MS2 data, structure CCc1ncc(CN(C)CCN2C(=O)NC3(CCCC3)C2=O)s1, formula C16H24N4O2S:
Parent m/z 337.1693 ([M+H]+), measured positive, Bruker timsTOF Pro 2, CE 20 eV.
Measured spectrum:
ABUNDANT, above 30% of base peak: 126.038 / 212.140 / 337.170. LESS ABUNDANT, 5-30%: 210.124. LOW ABUNDANCE, below 5%: 188.082 / 224.140.
